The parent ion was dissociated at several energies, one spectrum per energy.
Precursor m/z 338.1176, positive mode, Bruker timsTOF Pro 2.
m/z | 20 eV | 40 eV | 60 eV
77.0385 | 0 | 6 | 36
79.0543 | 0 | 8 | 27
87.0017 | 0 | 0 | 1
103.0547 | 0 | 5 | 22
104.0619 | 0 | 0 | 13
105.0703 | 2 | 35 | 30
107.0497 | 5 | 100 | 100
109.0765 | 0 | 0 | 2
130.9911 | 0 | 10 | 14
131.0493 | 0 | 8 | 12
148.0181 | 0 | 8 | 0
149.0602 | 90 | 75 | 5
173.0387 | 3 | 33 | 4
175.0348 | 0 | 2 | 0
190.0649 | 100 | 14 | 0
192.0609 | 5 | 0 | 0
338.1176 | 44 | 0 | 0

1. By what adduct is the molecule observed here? [M+H]+
2. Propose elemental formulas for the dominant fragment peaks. 149.0602 C9H9O2+, 131.0493 C9H7O+, 130.9911 C3H3N2O2S+, 107.0497 C7H7O+, 105.0703 C8H9+, 104.0619 C8H8+, 103.0547 C8H7+, 79.0543 C6H7+
3. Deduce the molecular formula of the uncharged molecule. C15H19N3O4S
4. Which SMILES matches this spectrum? CC(C)n1cnc(S(=O)(=O)NCc2ccc(CC(=O)O)cc2)c1
5. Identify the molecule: 2-(4-{[1-(propan-2-yl)-1H-imidazole-4-sulfonamido]methyl}phenyl)acetic acid
